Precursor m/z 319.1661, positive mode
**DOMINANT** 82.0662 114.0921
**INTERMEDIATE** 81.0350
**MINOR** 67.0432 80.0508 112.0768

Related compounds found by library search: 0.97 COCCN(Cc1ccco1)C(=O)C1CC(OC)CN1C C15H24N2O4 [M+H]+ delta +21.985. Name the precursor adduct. [M+H]+. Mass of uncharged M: 318.1580. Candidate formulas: C12H25F3N2O2S (-0.2 ppm), C17H22N2O4 (+2.7 ppm), C16H27ClO4 (-3.0 ppm), C8H21F3N8S (+8.3 ppm); 34 CHNOPSFCl formulas within 10 ppm. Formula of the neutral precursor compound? C17H22N2O4. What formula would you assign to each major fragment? 114.0921 C6H12NO+; 112.0768 C6H10NO+; 82.0662 C5H8N+; 81.0350 C5H5O+. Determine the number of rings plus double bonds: 8. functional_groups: amide, methoxy, tertiary amine, pyrrolidine, furan. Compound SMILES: COC1CC(C(=O)N(Cc2ccco2)Cc2ccco2)N(C)C1. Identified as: (2S,4S)-N,N-bis[(furan-2-yl)methyl]-4-methoxy-1-methylpyrrolidine-2-carboxamide. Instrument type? Bruker timsTOF Pro 2. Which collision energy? 40 eV. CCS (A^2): 171.2.
